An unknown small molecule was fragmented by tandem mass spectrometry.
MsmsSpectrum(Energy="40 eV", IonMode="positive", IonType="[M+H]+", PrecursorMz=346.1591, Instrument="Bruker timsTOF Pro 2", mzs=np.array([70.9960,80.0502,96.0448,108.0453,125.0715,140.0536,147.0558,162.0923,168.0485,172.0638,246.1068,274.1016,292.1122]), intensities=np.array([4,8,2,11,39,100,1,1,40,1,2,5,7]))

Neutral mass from [M+H]+: 346.1591 - 1.0073 = 345.1518 Da.
Elemental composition C18H23N3O2S (+2.1 ppm, RDBE 9), picked from 59 formulas within 10 ppm.
Explained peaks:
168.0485 C8H10NOS+, loss of C10H14N2O
140.0536 C7H10NS+, loss of C11H14N2O2
125.0715 C6H9N2O+, loss of C12H15NOS
108.0453 C6H6NO+, loss of C12H18N2OS
80.0502 C5H6N+, loss of C13H18N2O2S
The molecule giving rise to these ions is CC(C)c1nc(CC(=O)NCc2ccnc(OCC3CC3)c2)cs1 (C18H23N3O2S).
